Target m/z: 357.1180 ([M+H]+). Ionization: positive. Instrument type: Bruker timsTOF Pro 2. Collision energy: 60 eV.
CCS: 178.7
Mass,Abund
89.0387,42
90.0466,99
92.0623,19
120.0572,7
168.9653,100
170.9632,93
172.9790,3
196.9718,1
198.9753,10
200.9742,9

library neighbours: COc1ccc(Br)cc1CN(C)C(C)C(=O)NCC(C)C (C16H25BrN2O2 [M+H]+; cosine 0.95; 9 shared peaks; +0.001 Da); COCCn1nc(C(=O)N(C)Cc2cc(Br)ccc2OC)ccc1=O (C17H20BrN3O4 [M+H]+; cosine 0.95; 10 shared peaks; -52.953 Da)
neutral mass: 356.1099
formula: C16H25BrN2O2
precursor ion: C16H26BrN2O2+
name: 2-{[(5-bromo-2-methoxyphenyl)methyl](methyl)amino}-N-tert-butylpropanamide
smiles: COc1ccc(Br)cc1CN(C)C(C)C(=O)NC(C)(C)C
